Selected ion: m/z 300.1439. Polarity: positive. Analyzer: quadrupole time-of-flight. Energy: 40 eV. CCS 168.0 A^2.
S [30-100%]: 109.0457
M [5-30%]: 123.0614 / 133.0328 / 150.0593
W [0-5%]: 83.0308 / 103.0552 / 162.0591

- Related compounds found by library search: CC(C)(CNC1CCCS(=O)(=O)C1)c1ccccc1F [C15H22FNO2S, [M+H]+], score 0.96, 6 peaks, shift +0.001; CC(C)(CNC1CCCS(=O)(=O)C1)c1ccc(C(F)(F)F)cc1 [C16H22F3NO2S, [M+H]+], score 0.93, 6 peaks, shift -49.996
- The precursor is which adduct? [M+H]+
- What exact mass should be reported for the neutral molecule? 299.1355
- Possible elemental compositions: C8H22N5O5P (+2.6 ppm), C15H22FNO2S (+3.7 ppm), C10H20F3N5S (-8.5 ppm), C10H25N3O3S2 (+9.7 ppm); 24 CHNOPSFCl formulas within 10 ppm
- Anyone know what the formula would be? C15H22FNO2S
- Formula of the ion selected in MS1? C15H23FNO2S+
- Interpreted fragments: 150.0593 C5H12NO2S+, 133.0328 C5H9O2S+, 123.0614 C8H8F+, 109.0457 C7H6F+
- Top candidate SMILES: CC(C)(CNC1CCCS(=O)(=O)C1)c1cccc(F)c1
